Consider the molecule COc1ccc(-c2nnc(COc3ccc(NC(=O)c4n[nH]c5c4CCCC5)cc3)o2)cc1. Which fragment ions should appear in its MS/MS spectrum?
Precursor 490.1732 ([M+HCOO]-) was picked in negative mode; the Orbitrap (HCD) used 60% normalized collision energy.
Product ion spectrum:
41.9980   13, 91.0294   3, 107.0369   35, 118.0291   14, 121.0763   4, 134.0240   3, 145.0398   3, 148.0633   2, 184.0629   2, 211.0866   6, 212.0944   11, 254.0924   3, 255.1001   100
